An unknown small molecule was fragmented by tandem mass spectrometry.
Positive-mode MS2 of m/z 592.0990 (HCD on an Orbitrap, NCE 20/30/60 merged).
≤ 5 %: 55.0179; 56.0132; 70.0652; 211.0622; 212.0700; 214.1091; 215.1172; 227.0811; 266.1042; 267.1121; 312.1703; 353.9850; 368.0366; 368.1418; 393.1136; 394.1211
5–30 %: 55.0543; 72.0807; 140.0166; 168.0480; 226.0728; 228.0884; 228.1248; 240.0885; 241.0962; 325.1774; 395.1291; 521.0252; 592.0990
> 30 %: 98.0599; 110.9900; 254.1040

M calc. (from [M+H]+): 592.0990 - 1.0073 = 591.0917 Da
Elemental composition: C23H26IN7O2S, +0.6 ppm, RDBE 14.
How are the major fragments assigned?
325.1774 C17H21N6O+, loss of C6H6INOS
168.0480 C8H10NOS+, loss of C15H17IN6O
110.9900 C5H3OS+, loss of C18H24IN7O
98.0599 C5H8NO+, loss of C18H19IN6OS
55.0543 C4H7+, loss of C19H20IN7O2S
Which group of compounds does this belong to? Benzenoids > Benzene and substituted derivatives > N-phenylureas
Confirmed: n1cc(I)c(NCCCNC(=O)c2cccs2)nc1Nc1cccc(NC(=O)N2CCCC2)c1 (C23H26IN7O2S).
